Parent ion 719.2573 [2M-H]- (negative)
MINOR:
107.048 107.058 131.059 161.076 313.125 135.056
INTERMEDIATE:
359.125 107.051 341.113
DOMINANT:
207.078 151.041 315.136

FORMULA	C18H20N2O6
FRAGMENTS	359.125 C18H19N2O6-; 341.113 C18H17N2O5-; 315.136 C17H19N2O4-; 207.078 C10H11N2O3-; 151.041 C8H7O3-; 135.056 C7H7N2O-; 131.059 C8H7N2-; 107.051 C7H7O-
SMILES	COc1cc(NC(=O)C2CC=CCC2C(=O)O)ccc1N1CCOC1=O
INSTRUMENT	Bruker timsTOF Pro 2
COLLISION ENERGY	60 eV
CCS	257.7
